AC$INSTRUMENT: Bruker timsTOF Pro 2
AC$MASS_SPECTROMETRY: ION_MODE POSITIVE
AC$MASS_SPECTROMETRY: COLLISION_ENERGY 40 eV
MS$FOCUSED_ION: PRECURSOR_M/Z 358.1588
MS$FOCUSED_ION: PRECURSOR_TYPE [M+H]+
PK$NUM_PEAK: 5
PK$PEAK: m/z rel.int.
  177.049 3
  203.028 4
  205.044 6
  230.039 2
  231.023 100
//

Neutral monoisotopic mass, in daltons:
357.1511
Main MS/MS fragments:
205.044 C10H9N2OS+, 203.028 C10H7N2OS+
Ion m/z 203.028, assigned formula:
C10H7N2OS+
Formula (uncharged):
C19H23N3O2S
double_bond_equivalents:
10
In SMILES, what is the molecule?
CC1(C)CCC(NC(=O)c2sccc2NC(=O)c2ccncc2)CC1
